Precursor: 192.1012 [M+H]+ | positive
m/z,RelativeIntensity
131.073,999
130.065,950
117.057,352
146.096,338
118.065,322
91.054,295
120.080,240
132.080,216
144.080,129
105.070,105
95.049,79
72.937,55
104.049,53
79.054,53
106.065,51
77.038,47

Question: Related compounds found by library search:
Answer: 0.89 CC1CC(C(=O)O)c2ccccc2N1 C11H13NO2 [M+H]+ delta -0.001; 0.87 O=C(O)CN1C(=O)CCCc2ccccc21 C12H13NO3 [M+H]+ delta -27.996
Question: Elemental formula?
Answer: C11H13NO2
Question: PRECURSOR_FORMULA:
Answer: C11H14NO2+
Question: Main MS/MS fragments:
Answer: 131.073 C9H9N+; 130.065 C9H8N+; 117.057 C8H7N+
Question: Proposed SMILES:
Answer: CN1CC(C(=O)O)Cc2ccccc21
Question: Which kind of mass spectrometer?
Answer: Orbitrap ID-X
Question: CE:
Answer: NCE 60
